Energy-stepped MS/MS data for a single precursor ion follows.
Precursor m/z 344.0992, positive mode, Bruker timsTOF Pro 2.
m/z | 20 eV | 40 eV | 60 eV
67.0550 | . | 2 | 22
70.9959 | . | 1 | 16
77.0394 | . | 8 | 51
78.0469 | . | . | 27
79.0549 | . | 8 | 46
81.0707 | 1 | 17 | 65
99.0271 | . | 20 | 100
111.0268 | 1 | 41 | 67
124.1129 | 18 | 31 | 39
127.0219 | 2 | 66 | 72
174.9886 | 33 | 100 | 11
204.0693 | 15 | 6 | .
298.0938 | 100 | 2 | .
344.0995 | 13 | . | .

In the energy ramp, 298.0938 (C14H20NO2S2+) starts as the base peak and 99.0271 (C5H7S+) ends as it.
ADDUCT: [M+H]+
FRAGMENTS: 298.0938 C14H20NO2S2+; 204.0693 C8H14NO3S+; 174.9886 C6H7O2S2+; 124.1129 C8H14N+; 111.0268 C6H7S+; 99.0271 C5H7S+; 81.0707 C6H9+; 79.0549 C6H7+
FORMULA: C15H21NO4S2
SMILES: Cc1cc(C)c(S(=O)(=O)N2C(C(=O)O)CC3CCCCC32)s1
NAME: 1-[(3,5-dimethylthiophen-2-yl)sulfonyl]-octahydro-1H-indole-2-carboxylic acid
